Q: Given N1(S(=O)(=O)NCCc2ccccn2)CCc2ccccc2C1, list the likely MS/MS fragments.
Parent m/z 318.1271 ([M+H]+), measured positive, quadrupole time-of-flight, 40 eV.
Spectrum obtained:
strong (>30%): 106.066 121.077 185.039
medium (5-30%): 93.058 134.097
weak (<5%): 92.050 105.071 132.082
